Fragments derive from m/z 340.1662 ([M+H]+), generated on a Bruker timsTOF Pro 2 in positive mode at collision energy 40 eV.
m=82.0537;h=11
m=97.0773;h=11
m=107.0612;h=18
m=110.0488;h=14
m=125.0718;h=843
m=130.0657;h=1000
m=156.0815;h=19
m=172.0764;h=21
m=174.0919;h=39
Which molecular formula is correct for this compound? C19H21N3O3. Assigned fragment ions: 174.0919 C11H12NO+; 130.0657 C9H8N+; 125.0718 C6H9N2O+. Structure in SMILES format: Cn1cccc(NC(=O)CCC2CN(C(C)=O)c3ccccc32)c1=O.
